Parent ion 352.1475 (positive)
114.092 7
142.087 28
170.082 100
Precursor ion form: [M+H]+. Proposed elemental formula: C14H20F3N3O4. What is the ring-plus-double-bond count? 5. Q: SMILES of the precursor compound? O=C(CN1CCCCC(O)C1=O)N1CCN(CC(F)(F)F)C(=O)C1. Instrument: Bruker timsTOF Pro 2. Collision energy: 20 eV. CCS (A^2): 171.5.
